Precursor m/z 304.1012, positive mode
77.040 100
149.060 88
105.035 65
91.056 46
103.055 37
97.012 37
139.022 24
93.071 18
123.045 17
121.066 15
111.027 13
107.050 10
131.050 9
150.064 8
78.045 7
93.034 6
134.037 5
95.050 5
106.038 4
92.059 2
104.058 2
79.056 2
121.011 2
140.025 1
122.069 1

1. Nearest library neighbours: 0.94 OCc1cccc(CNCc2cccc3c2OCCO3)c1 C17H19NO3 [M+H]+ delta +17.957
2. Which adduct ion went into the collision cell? [M+H]+
3. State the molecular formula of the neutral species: C16H17NO3S
4. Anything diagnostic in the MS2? 91.056 = benzyl/tropylium; 77.040 = phenyl
5. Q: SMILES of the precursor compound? O=C(CCc1ccsc1)NCc1cccc2c1OCCO2
6. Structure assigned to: N-[(2,3-dihydro-1,4-benzodioxin-5-yl)methyl]-3-(thiophen-3-yl)propanamide
7. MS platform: Bruker timsTOF Pro 2
8. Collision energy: 60 eV
9. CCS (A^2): 164.6
